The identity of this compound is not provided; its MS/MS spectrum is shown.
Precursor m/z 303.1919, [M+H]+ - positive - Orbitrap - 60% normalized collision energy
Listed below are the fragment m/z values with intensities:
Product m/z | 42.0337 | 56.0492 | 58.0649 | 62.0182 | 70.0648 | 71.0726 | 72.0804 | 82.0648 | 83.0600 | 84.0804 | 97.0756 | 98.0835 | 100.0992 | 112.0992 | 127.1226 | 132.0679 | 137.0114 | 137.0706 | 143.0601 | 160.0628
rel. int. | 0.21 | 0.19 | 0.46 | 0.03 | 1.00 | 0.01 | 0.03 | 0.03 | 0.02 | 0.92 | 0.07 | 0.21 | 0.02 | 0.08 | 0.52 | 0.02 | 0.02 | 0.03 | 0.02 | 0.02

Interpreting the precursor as [M+H]+ gives M = 303.1919 - 1.0073, i.e. 302.1846 Da.
Of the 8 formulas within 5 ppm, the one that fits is C15H22N6O (-2.9 ppm, RDBE 8).
Fragment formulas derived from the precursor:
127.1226 C7H15N2+, loss of C8H8N4O
98.0835 C5H10N2+, loss of C10H13N4O
84.0804 C5H10N+, loss of C10H13N5O
70.0648 C4H8N+, loss of C11H15N5O
58.0649 C3H8N+, loss of C12H15N5O
These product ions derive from COc1cccc(-c2cn(CCN3CCN(C)CC3)nn2)n1, molecular formula C15H22N6O.
